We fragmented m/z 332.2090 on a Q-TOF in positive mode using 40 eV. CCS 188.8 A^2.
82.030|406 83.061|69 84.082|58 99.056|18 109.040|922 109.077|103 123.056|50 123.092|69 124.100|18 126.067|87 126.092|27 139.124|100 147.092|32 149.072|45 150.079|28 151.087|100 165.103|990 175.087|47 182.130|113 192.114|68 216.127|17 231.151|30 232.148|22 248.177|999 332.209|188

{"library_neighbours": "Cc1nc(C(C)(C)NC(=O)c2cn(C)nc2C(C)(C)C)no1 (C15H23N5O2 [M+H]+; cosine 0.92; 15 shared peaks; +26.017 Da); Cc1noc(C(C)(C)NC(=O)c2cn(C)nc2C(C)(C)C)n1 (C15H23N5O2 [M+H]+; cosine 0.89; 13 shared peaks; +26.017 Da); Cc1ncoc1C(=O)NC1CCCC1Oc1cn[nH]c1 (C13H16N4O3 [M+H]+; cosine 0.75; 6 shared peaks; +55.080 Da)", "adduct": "[M+H]+", "formula": "C17H25N5O2", "precursor_ion": "C17H26N5O2+", "smiles": "Cc1nc(C2(NC(=O)c3cn(C)nc3C(C)(C)C)CCCC2)no1"}
